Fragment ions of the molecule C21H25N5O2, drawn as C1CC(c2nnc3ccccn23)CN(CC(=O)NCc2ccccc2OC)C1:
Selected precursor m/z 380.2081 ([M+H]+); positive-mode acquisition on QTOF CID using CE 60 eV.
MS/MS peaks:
<pre>
82.065|3
91.055|48
93.045|15
93.071|3
94.066|3
96.081|28
121.065|10
121.076|4
122.084|7
132.056|2
144.081|2
146.072|100
170.071|3
172.088|57
174.102|3
215.130|10
</pre>
